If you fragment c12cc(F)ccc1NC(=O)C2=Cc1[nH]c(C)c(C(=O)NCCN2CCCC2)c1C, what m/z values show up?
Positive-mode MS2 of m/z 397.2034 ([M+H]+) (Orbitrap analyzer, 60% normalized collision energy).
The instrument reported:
strong (>30%): 283.088 255.093 238.066
medium (5-30%): 282.104 240.069 237.082 227.098 214.066 210.071 189.046 98.096
weak (<5%): 326.131 254.109 228.082 200.087 186.071
